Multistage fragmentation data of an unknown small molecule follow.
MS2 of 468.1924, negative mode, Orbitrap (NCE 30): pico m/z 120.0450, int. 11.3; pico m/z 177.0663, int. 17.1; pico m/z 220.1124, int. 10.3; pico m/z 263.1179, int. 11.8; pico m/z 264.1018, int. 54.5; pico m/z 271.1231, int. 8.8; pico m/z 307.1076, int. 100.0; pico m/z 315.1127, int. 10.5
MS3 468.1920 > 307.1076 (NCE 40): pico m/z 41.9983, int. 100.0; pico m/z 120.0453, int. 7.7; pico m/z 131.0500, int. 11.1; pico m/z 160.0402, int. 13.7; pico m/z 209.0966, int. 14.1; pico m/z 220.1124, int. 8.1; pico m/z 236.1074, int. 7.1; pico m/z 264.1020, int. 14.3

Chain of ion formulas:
C28H26N3O4- -(C10H11NO)-> C18H15N2O3-
Question: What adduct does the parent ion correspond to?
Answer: [M-H]-
Question: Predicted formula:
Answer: C28H27N3O4
Question: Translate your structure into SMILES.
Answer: COC(=O)C(Cc1ccccc1)NC(=O)C(Cc1c[nH]c2ccccc12)NC(=O)c1ccccc1
